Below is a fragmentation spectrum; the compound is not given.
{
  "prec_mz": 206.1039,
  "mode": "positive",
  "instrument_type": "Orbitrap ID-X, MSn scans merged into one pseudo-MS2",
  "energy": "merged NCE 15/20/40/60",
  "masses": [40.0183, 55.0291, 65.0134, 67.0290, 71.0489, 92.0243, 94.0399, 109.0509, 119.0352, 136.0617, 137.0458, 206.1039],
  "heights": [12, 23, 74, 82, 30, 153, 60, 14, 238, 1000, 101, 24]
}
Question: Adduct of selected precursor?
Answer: [M+H]+
Question: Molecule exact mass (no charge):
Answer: 205.0964
Question: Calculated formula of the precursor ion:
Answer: C9H12N5O+
Question: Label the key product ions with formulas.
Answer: 136.0617 C5H6N5+, 119.0352 C5H3N4+
Question: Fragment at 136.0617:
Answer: C5H6N5+
Question: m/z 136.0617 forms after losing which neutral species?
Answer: C4H6O
Question: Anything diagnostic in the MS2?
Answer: 136.0617 = protonated adenine
Question: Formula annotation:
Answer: C9H11N5O
Question: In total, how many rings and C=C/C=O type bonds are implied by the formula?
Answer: 7
Question: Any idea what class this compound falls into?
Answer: Organoheterocyclic compounds > Imidazopyrimidines > Purines and purine derivatives
Question: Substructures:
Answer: imidazole, pyrimidine
Question: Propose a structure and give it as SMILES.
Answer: Nc1ncnc2c1ncn2C1CCCO1
